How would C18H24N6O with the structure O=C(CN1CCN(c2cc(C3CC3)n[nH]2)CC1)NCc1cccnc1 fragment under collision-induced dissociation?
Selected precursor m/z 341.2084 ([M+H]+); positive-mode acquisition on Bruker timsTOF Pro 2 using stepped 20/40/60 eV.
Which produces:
# m/z  Intensität  Zuordnung
82.066  2  C5H8N+
124.088  5  C6H10N3+
134.072  5  C7H8N3+
136.087  2  C7H10N3+
150.104  12  C8H12N3+
162.103  10  C9H12N3+
174.103  2  C10H12N3+
175.099  13  C9H11N4+
190.122  36
205.145  51  C11H17N4+
341.209  100  C18H25N6O+
